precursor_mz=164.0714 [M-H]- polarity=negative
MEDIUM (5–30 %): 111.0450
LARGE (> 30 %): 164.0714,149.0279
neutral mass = 165.0790
formula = C9H11NO2
instrument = Orbitrap ID-X
collision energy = NCE 20
